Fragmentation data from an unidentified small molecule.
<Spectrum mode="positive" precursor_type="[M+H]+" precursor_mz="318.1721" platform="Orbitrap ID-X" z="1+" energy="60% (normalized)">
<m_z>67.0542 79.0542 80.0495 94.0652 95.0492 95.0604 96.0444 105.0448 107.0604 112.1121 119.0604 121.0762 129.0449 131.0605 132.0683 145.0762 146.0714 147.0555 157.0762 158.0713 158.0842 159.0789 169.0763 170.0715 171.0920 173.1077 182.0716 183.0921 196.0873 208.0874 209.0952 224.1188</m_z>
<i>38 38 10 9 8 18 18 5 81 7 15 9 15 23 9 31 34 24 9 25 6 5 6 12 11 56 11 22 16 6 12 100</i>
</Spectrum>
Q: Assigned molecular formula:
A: C19H19N5
Q: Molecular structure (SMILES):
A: c1ccc(N2CC3CCN(c4cnc5ccccc5n4)C3C2)nc1
